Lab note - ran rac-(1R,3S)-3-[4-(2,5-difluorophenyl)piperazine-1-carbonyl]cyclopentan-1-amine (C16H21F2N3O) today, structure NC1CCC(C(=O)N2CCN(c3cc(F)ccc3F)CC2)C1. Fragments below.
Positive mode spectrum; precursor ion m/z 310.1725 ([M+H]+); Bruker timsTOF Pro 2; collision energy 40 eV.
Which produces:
199.1047 -> I=100 [C10H13F2N2+]
197.0890 -> I=6 [C10H11F2N2+]
156.0627 -> I=68 [C8H8F2N+]
112.0763 -> I=37 [C6H10NO+]
84.0813 -> I=7 [C5H10N+]
69.0702 -> I=2 [C5H9+]
CCS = 177.5
